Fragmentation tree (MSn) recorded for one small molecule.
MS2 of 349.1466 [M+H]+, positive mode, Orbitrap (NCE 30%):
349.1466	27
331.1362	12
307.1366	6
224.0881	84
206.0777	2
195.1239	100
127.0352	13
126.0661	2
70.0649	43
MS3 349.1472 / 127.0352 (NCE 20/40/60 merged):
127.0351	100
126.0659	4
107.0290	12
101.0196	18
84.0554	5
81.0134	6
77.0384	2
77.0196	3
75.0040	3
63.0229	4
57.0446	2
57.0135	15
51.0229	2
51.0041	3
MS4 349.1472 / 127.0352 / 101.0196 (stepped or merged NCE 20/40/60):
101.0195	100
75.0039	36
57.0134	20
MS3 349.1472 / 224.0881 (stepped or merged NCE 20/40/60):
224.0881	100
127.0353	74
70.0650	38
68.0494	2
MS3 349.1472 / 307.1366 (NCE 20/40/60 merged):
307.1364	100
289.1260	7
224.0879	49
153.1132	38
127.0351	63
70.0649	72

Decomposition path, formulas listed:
C17H19F2N4O2+, minus C10H14N4O2 gives C7H5F2+, minus C2H2 gives C5H3F2+
C17H19F2N4O2+, minus C5H7N3O gives C12H12F2NO+
C17H19F2N4O2+, minus C2H2O gives C15H17F2N4O+
{"formula": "C17H18F2N4O2", "smiles": "N1(C(=O)Cc2ccc(F)cc2F)CCC(n2cc(NC(C)=O)cn2)C1", "name": "N-(1-{1-[2-(2,4-difluorophenyl)acetyl]pyrrolidin-3-yl}-1H-pyrazol-4-yl)acetamide"}
